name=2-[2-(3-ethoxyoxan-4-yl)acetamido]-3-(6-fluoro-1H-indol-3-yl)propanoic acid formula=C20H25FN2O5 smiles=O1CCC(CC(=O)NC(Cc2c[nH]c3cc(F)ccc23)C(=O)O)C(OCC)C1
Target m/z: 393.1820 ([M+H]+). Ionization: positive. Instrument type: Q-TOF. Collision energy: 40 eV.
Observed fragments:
TALL (above 30% of base peak): 83.0493
MEDIUM (5-30%): 79.0542 / 97.0648 / 125.0600 / 164.0511 / 177.0828 / 203.0621 / 206.0616
SHORT (below 5%): 69.0702 / 107.0492 / 148.0556 / 150.0722 / 162.0714 / 188.0508
CCS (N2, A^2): 189.4
